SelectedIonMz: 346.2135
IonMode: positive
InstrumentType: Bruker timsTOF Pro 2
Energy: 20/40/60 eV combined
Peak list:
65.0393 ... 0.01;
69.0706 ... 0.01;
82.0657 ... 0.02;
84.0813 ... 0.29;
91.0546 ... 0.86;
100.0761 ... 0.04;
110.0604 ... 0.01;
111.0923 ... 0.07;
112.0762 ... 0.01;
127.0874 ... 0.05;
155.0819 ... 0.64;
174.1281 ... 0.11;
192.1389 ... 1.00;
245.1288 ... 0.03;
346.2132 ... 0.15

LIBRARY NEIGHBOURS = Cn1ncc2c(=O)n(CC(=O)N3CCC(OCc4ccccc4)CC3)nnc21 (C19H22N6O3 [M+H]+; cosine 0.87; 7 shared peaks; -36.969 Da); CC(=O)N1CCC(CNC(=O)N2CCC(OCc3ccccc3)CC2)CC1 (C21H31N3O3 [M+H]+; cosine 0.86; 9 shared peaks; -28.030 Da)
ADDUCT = [M+H]+
CANDIDATE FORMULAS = C17H32NO4P (-1.9 ppm), C19H27N3O3 (+2.8 ppm), C15H31F3NO2P (+5.1 ppm), C17H26F3N3O (+9.9 ppm); 27 CHNOPSFCl formulas within 10 ppm
FORMULA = C19H27N3O3
SMILES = O=C1NCCCCC1NC(=O)N1CCC(OCc2ccccc2)CC1
